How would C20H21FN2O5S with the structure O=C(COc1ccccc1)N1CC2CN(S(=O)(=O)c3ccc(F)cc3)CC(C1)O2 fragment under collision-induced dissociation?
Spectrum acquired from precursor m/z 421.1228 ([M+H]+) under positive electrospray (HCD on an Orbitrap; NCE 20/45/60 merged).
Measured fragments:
44.0493:4[C2H6N+] 58.0648:58[C3H8N+] 68.0491:4[C4H6N+] 79.0538:14[C6H7+] 95.0488:13[C6H7O+] 96.0440:3[C5H6NO+] 97.0519:6[C5H7NO+] 105.0443:7[C6H5N2+] 107.0487:23[C7H7O+] 111.0913:6[C6H11N2+] 127.0862:10[C6H11N2O+] 128.0940:4[C6H12N2O+] 140.0940:22[C7H12N2O+] 158.9908:6[C6H4FO2S+] 169.0968:6[C8H13N2O2+] 202.0330:6[C8H9FNO2S+] 287.0862:10[C12H16FN2O3S+] 299.0861:22[C13H16FN2O3S+] 327.0809:10[C14H16FN2O4S+] 421.1224:100[C20H22FN2O5S+]
